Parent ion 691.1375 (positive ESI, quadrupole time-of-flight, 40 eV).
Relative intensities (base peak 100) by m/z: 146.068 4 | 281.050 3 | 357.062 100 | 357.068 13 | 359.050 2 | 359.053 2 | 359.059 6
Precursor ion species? [2M+Na]+. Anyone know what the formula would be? C14H14N4O4S. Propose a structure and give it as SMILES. CCOC(=O)c1sc2ncn(Cc3nnc(C)o3)c(=O)c2c1C.
